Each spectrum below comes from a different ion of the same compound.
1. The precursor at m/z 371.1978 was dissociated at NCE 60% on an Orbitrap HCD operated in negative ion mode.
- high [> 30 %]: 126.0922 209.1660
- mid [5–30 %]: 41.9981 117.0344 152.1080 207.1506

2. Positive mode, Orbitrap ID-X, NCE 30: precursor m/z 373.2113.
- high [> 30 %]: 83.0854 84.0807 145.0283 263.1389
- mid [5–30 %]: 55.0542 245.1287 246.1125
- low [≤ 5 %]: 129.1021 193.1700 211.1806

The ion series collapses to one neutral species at 372.2051 from 371.1978 as [M-H]-, 372.2040 from 373.2113 as [M+H]+.
{"formula": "C21H28N2O4", "fragments": "from the [M-H]- precursor, 209.1660 C12H21N2O-, 152.1080 C9H14NO-, 126.0922 C7H12NO-, 117.0344 C8H5O-, 41.9981 CNO-", "smiles": "O=C(O)c1ccc(CC(=O)N2CCC(NC(=O)C3CCCCC3)CC2)cc1"}
